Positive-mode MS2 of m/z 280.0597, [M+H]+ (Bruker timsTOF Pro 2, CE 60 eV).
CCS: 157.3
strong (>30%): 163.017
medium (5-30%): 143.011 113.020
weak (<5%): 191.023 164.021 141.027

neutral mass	279.0519
precursor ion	C11H10F4NO3+
formula	C11H9F4NO3
groups	carboxylic acid; amide; benzene ring; trifluoromethyl; aryl fluoride
smiles	CC(NC(=O)c1cc(F)cc(C(F)(F)F)c1)C(=O)O
